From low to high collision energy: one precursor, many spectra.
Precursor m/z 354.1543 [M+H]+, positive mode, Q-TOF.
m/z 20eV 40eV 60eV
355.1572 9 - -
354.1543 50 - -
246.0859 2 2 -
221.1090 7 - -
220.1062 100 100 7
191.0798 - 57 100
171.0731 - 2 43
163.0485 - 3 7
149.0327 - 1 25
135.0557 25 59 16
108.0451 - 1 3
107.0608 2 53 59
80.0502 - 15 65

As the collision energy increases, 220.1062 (C9H13F3N3+) gives way to 191.0798 (C8H10F3N2+) as the dominant ion.
Question: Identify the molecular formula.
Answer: C16H18F3N5O
Question: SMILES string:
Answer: c1(C2CC2)n[nH]cc1C(=O)N1CCCC(c2ncc(C(F)(F)F)[nH]2)C1
Question: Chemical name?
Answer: 1-(3-cyclopropyl-1H-pyrazole-4-carbonyl)-3-[5-(trifluoromethyl)-1H-imidazol-2-yl]piperidine
